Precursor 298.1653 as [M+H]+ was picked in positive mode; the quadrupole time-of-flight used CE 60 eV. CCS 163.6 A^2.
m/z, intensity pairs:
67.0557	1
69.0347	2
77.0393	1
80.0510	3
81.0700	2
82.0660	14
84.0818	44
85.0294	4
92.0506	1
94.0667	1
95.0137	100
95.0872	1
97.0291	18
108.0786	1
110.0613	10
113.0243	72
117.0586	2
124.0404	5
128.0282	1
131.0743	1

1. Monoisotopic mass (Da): 297.1576
2. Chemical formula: C15H23NO5
3. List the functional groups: carboxylic acid; amide; piperidine
4. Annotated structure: O=C(N1CCC(OCC2CCCO2)CC1)C1(C(=O)O)CC1
5. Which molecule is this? 1-{4-[(oxolan-2-yl)methoxy]piperidine-1-carbonyl}cyclopropane-1-carboxylic acid
